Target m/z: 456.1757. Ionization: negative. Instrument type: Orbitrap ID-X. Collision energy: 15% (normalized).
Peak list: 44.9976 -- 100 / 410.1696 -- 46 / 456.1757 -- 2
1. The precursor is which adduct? [M+HCOO]-
2. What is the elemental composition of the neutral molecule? C20H24F3N3O3
3. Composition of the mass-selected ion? C21H25F3N3O5-
4. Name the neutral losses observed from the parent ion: CH2O2 (formic acid from the adduct) to 410.1696
5. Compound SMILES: c1(CCC(=O)NC2(c3cccc(OC(F)(F)F)c3)CCOCC2)cnn(C)c1C
